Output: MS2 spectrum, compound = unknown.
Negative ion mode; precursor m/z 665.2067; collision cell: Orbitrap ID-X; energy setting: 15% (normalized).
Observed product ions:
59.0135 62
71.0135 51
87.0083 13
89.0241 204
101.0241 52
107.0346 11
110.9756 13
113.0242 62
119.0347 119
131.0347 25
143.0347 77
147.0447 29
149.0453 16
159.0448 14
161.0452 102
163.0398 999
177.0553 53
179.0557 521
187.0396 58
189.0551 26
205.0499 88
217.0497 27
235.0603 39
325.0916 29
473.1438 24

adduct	[M+HCOO]-
precursor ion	C31H37O16-
formula	C30H36O14
groups	ester, ketone, alcohol, glycoside, benzene ring
smiles	CC1=CC(=O)C2(OC3OC(C)C(O)C(O)C3OC(=O)C=Cc3ccccc3)C=COC(OC3OC(CO)C(O)C(O)C3O)C12
